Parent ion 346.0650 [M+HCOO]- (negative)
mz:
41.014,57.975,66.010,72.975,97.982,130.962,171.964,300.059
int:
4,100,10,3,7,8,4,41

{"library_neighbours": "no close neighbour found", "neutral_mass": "301.0667", "formula": "C10H15N5O2S2", "neutral_losses": "CH2O2 (formic acid from the adduct) to 300.059", "smiles": "NC(=O)C1CCN(C(=O)CSc2nnc(N)s2)CC1", "instrument": "Orbitrap ID-X, MSn scans merged into one pseudo-MS2", "collision_energy": "NCE 15/20/40/60 merged"}
